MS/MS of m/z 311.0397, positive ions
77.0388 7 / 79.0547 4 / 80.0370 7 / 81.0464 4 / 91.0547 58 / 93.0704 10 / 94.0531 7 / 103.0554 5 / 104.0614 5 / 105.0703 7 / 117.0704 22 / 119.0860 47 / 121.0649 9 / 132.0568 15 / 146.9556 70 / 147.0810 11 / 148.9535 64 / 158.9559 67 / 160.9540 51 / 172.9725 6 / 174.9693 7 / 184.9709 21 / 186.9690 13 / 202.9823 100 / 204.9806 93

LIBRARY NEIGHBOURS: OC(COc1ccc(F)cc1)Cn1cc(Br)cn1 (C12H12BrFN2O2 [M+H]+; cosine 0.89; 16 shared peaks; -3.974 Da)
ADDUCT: [M+H]+
FORMULA: C13H15BrN2O2
GROUPS: alcohol, benzene ring, pyrazole, aryl bromide
NAME: 1-(4-bromo-1H-pyrazol-1-yl)-3-(4-methylphenoxy)propan-2-ol
SMILES: Cc1ccc(OCC(O)Cn2cc(Br)cn2)cc1
INSTRUMENT: Bruker timsTOF Pro 2
COLLISION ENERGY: 40 eV
CCS: 163.8
